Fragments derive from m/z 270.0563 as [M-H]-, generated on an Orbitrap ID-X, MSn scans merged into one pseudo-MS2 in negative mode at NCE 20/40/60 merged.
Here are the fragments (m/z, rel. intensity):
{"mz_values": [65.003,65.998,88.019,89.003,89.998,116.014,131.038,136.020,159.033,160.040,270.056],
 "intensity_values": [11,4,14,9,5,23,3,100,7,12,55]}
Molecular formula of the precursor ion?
C15H9FNO3-
Exercise: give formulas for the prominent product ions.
160.040 C9H6NO2-; 159.033 C9H5NO2-; 116.014 C7H2NO-; 89.003 C6HO-; 88.019 C6H2N-
Write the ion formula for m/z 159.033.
C9H5NO2-
Identify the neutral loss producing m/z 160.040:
C6H3FO
What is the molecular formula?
C15H10FNO3
What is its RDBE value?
11
Identify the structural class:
Organoheterocyclic compounds > Azoles > Oxazoles
Structure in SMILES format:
C=Cc1cc(O)cc2nc(-c3ccc(O)c(F)c3)oc12
Identity:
Prinaberel
